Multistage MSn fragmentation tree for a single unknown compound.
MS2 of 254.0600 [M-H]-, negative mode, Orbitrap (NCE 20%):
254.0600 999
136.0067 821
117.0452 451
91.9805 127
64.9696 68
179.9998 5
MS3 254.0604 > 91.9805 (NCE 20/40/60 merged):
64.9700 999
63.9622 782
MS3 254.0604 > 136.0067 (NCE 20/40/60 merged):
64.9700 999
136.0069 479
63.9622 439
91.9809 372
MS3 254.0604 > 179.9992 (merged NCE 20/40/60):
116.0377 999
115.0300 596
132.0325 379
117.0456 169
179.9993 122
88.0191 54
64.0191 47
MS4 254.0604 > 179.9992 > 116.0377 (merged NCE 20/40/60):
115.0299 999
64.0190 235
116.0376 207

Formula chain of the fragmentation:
C10H12N3O3S- -(C9H10N2O)-> CH2NO2S-
C10H12N3O3S- -(C7H6N2)-> C3H6NO3S-
C10H12N3O3S- -(C3H8NO)-> C7H4N2O2S- -(O2S)-> C7H4N2-
Q: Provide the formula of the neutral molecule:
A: C10H13N3O3S
Q: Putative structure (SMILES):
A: O=S(=O)(NCC(C)O)c1c[nH]c2ncccc12
